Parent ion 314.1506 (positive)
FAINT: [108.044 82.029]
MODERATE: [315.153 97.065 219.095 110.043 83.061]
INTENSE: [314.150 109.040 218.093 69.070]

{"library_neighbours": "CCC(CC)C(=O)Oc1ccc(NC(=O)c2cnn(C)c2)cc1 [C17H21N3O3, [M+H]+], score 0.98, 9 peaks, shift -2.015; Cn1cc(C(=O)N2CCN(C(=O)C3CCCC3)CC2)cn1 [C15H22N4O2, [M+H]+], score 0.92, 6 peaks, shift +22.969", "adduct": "[M+H]+", "neutral_mass": "313.1426", "formula": "C17H19N3O3", "precursor_ion": "C17H20N3O3+", "smiles": "Cn1cc(C(=O)Nc2ccc(OC(=O)C3CCCC3)cc2)cn1", "instrument": "Bruker timsTOF Pro 2", "collision_energy": "stepped 20/40/60 eV", "ccs": "185.5"}
